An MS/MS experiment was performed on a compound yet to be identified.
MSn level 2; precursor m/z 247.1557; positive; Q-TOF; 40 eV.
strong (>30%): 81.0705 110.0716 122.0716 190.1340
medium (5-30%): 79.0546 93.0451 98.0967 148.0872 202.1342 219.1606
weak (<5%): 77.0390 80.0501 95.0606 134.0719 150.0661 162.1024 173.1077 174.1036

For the [M+H]+ case the neutral comes to 247.1557 - 1.0073 = 246.1484 Da.
At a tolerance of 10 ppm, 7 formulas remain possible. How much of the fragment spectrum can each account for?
C13H18N4O +1.5 ppm, 88%
C10H19FN4O2 -3.2 ppm, 34%
C11H23N2O2P -5.2 ppm, 11%
Fragment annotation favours C13H18N4O, with a +1.5 ppm error and RDBE of 7.
Formulas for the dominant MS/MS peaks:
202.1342 C12H16N3+, loss of formamide (or NH3 + CO) (CH3NO)
190.1340 C11H16N3+, loss of C2H3NO
148.0872 C8H10N3+, loss of C5H9NO
122.0716 C6H8N3+, loss of C7H11NO
110.0716 C5H8N3+, loss of C8H11NO
98.0967 C6H12N+, loss of C7H7N3O
93.0451 C5H5N2+, loss of C8H14N2O
81.0705 C6H9+, loss of C7H10N4O
79.0546 C6H7+, loss of C7H12N4O
Identity: 4-(4-methylpyrimidin-2-yl)-decahydroquinoxalin-2-one, C13H18N4O, structure Cc1ccnc(N2CC(=O)NC3CCCCC32)n1.
